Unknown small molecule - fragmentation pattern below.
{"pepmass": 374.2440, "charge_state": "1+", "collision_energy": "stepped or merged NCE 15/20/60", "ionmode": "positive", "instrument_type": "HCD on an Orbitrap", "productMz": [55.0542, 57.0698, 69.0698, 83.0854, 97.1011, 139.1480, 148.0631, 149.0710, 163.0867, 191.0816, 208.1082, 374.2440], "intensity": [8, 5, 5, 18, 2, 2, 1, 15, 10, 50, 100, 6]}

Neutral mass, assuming [M+H]+: 374.2440 - 1.0073 = 373.2367 Da.
17 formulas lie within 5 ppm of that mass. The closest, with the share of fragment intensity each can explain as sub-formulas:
C21H31N3O3 +0.5 ppm, 100%
C16H32ClN7O +2.8 ppm, 88%
C15H32N7O2P +3.3 ppm, 77%
Top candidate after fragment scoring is C21H31N3O3 at +0.5 ppm with RDBE 8.
What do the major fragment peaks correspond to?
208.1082 C10H14N3O2+, loss of C11H18O
191.0816 C10H11N2O2+, loss of C11H21NO
163.0867 C9H11N2O+, loss of C12H21NO2
149.0710 C8H9N2O+, loss of C13H23NO2
83.0854 C6H11+, loss of C15H21N3O3
Matched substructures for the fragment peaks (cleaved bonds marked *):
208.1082 *n1c(=O)n(CCN)c2cc(OC)ccc21
191.0816 *CCn1c(=O)n(*)c2ccc(OC)cc21
83.0854 *CCC(*)C(C)C
The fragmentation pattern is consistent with COc1ccc2c(c1)n(CCN)c(=O)n2C(=O)C1CC(C)CCC1C(C)C, formula C21H31N3O3.
